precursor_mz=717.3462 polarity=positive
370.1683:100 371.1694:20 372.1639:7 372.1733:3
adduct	[2M+Na]+
neutral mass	347.1780
formula	C17H25N5OS
fragments	370.1683 C17H25N5NaOS+
instrument	Bruker timsTOF Pro 2
collision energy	20 eV
ccs	261.2
